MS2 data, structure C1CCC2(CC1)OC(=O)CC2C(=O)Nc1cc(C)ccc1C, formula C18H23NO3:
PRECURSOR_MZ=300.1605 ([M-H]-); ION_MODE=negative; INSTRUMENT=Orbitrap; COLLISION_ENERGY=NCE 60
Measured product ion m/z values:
peaks = {41.9980: 5, 120.0811: 59, 130.0654: 5, 146.0603: 5, 156.0810: 50, 158.0965: 5, 174.0915: 100, 202.0863: 25}
